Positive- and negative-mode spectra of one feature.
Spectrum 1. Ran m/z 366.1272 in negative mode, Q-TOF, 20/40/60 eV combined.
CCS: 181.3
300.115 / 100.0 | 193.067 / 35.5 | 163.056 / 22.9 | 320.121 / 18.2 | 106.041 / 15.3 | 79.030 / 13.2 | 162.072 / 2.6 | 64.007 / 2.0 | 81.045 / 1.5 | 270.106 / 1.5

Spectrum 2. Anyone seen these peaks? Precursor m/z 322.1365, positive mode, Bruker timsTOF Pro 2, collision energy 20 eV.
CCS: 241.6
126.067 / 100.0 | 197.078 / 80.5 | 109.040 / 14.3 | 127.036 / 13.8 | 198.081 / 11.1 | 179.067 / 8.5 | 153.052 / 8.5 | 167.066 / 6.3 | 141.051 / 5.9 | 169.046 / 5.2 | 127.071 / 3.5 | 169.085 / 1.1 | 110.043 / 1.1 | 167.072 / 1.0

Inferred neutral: 321.1290 from 366.1272 as [M+HCOO]-, 321.1292 from 322.1365 as [M+H]+
Question: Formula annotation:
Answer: C16H17F2N3O2
Question: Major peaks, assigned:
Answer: from the [M+HCOO]- precursor, 320.121 C16H16F2N3O2-; 300.115 C16H15FN3O2-; 163.056 C10H8FO-; 106.041 C5H4N3-; 79.030 C4H3N2-
Question: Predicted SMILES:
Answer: Cn1cc(C(=O)NC2(c3ccc(F)cc3F)CCOCC2)cn1
